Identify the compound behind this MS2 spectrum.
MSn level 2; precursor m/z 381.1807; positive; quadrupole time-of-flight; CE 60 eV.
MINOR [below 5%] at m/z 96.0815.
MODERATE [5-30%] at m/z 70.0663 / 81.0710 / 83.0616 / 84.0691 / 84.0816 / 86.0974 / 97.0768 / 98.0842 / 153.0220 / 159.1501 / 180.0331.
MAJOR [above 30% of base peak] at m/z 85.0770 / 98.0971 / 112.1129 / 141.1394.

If [M+H]+ is correct, the neutral compound is 381.1807 - 1.0073 = 380.1734 Da.
81 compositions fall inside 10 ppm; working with C17H25ClN6O2 (+1.8 ppm; RDBE 8).
Subformula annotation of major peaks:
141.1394 C8H17N2+, loss of C9H9ClN4O2
112.1129 C7H14N+, loss of C10H12ClN5O2
98.0971 C6H12N+, loss of C11H14ClN5O2
86.0974 C5H12N+, loss of C12H14ClN5O2
85.0770 C4H9N2+, loss of C13H17ClN4O2
Portions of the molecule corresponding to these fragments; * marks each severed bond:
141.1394 *N1CCN(CC(*)(C)C)CC1
85.0770 *N1CCN(*)CC1
Thus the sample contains N-(2-{3-chloropyrazolo[1,5-a]pyrimidin-6-yl}ethyl)-4-(2-hydroxy-2-methylpropyl)piperazine-1-carboxamide (C17H25ClN6O2), drawn as CC(C)(O)CN1CCN(C(=O)NCCc2cnc3c(Cl)cnn3c2)CC1.
